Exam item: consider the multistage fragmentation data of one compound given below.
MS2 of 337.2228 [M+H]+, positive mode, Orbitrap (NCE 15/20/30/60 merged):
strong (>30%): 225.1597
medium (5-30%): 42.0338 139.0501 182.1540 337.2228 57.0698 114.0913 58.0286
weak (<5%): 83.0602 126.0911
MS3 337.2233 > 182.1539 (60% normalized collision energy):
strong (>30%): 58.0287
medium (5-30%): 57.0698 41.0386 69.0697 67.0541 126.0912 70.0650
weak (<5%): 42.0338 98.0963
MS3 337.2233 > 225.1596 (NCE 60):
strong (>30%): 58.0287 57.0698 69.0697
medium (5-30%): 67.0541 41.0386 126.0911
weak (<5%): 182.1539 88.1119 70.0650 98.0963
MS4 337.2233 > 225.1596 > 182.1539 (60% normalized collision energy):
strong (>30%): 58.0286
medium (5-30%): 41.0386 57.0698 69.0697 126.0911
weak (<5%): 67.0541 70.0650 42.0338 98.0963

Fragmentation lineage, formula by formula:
C17H29N4O3+ -(C6H9N3O2)-> C11H20NO+
C17H29N4O3+ -(C5H8N2O)-> C12H21N2O2+ -(CHNO)-> C11H20NO+
1. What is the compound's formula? C17H28N4O3
2. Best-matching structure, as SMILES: C1CC(C(=O)N(C)CCCC)CCN1C(=O)c1cn(C)c(=O)n1C
